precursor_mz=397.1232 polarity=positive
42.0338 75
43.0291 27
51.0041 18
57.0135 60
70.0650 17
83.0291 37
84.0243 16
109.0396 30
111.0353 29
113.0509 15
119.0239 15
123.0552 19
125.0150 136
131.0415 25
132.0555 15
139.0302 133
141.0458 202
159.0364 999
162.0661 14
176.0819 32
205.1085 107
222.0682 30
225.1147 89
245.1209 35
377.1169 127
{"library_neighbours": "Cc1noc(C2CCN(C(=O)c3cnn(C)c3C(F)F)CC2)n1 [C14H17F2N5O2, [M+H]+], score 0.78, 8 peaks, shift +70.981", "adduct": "[M+H]+", "formula": "C18H19ClF2N4O2", "neutral_losses": "FH (hydrogen fluoride) to 377.1169", "smiles": "Cn1cc(C(=O)N2CCN(C(=O)Cc3ccc(Cl)cc3)CC2)c(C(F)F)n1", "instrument": "Orbitrap ID-X, MSn scans merged into one pseudo-MS2", "collision_energy": "stepped or merged NCE 20/30/40/60"}
